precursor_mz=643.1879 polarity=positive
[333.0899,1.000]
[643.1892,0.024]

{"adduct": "[2M+Na]+", "formula": "C14H18N2O4S", "instrument": "Bruker timsTOF Pro 2", "collision_energy": "20 eV", "ccs": "244.4"}
